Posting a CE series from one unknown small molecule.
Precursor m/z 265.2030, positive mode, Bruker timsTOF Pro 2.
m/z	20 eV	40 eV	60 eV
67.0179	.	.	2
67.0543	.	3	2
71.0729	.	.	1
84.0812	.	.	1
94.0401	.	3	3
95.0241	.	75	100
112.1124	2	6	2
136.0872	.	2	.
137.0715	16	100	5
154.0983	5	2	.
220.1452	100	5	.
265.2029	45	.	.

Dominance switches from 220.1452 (C12H18N3O+) to 95.0241 (C4H3N2O+) across the collision energy range.
1. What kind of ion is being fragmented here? [M+H]+
2. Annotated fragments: 220.1452 C12H18N3O+; 137.0715 C7H9N2O+; 95.0241 C4H3N2O+
3. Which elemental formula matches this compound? C14H24N4O
4. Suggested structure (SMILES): CC(C)n1ccc(C(=O)NC2CCCC2N(C)C)n1
5. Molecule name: N-[(1R,2R)-2-(dimethylamino)cyclopentyl]-1-(propan-2-yl)-1H-pyrazole-3-carboxamide
